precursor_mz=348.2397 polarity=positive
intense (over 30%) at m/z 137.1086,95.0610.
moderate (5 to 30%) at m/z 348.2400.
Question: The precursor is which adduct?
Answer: [M+H]+
Question: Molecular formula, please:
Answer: C18H29N5O2
Question: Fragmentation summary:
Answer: 137.1086 C8H13N2+; 95.0610 C5H7N2+
Question: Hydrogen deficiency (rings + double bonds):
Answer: 7
Question: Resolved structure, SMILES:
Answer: COCCn1cc(C2OCCC2NCc2cn(C(C)C)nc2C)cn1
Question: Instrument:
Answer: Bruker timsTOF Pro 2
Question: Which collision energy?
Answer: stepped 20/40/60 eV
Question: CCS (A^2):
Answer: 189.3
